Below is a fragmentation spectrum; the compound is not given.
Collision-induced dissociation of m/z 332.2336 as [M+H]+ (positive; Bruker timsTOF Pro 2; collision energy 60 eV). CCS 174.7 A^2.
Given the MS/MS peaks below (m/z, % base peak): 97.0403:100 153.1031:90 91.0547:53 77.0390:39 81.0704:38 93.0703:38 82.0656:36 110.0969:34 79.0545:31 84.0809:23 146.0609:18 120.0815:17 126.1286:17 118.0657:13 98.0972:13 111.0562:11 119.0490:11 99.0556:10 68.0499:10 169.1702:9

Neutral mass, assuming [M+H]+: 332.2336 - 1.0073 = 331.2263 Da.
There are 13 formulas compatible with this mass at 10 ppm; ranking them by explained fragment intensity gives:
C19H29N3O2 +1.0 ppm, 100%
C12H26FN9O +5.7 ppm, 95%
C15H25N9 +9.2 ppm, 82%
C14H27F2N7 -9.9 ppm, 77%
Looks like C19H29N3O2 is the answer: fragments fit, +1.0 ppm, RDBE 7.
Formulas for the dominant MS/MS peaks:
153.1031 C8H13N2O+, loss of C11H17NO
97.0403 C4H5N2O+, loss of C15H25NO
91.0547 C7H7+, loss of C12H23N3O2; benzyl/tropylium
81.0704 C6H9+, loss of C13H21N3O2
77.0390 C6H5+, loss of C13H25N3O2; phenyl
Annotation: CC(C)N1C2CCC1CN(C(=O)NCc1ccccc1CO)CC2, C19H29N3O2
